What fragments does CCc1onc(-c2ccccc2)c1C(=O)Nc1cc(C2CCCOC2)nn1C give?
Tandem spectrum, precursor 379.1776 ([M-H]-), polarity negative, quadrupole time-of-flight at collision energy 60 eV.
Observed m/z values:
165.091/100
96.046/76 [C5H6NO-]
115.042/60
157.053/40
116.050/27 [C8H6N-]
172.077/25 [C11H10NO-]
180.115/16 [C9H14N3O-]
101.040/16
171.068/16 [C9H7N4-]
178.098/14 [C9H12N3O-]
170.061/12 [C11H8NO-]
229.109/10 [C12H13N4O-]
CCS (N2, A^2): 201.2
